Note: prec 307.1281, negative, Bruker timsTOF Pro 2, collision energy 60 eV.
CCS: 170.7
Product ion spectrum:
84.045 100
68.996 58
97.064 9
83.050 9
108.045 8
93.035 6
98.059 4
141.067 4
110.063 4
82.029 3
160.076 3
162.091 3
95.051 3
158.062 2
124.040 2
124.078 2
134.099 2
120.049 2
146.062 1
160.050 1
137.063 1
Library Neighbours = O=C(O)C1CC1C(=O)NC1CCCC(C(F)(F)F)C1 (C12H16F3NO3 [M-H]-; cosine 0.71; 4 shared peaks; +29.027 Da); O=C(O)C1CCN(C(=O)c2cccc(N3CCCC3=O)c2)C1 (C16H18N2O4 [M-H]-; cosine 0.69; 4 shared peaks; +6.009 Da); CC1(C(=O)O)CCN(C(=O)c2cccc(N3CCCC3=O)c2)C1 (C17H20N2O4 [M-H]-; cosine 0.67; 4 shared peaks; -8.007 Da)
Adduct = [M-H]-
Formula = C13H19F3N2O3
Fragments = 97.064 C6H9O-; 84.045 C4H6NO-; 68.996 CF3-
Groups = amide, alcohol, trifluoromethyl
Smiles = CNC(=O)C1(C(=O)N2CCCC(O)(C(F)(F)F)CC2)CC1
